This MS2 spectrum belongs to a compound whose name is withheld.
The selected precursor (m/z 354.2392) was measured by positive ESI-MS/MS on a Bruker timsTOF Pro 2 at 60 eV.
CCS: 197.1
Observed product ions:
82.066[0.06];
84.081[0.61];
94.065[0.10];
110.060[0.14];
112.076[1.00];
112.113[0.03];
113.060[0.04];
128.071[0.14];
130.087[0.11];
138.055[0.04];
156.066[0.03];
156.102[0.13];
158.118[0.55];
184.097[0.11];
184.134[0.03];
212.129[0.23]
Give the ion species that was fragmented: [M+H]+
What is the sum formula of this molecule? C18H31N3O4
Structure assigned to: ethyl 1-{3-[(cyclohexylcarbamoyl)amino]propanoyl}piperidine-4-carboxylate
Proposed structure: CCOC(=O)C1CCN(C(=O)CCNC(=O)NC2CCCCC2)CC1
